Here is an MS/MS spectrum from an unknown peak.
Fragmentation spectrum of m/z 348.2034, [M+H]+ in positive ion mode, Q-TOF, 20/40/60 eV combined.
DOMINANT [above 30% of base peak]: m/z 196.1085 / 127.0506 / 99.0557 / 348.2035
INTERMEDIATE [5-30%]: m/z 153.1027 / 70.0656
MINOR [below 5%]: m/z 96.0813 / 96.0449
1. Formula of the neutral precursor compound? C17H25N5O3
2. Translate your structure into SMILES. CN(C)Cc1cc(OC2CCN(CCN3C(=O)CNC3=O)C2)ccn1
